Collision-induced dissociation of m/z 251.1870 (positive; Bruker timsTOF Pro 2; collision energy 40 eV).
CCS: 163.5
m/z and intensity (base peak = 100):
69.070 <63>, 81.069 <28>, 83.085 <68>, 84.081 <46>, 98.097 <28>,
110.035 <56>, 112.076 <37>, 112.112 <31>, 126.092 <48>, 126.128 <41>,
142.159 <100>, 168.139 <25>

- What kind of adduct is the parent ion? [M+H]+
- Formula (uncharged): C13H22N4O
- Please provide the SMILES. CC(C)C1CCCN(C(=O)Nc2cn[nH]c2)CC1
- Identify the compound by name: 4-(propan-2-yl)-N-(1H-pyrazol-4-yl)azepane-1-carboxamide
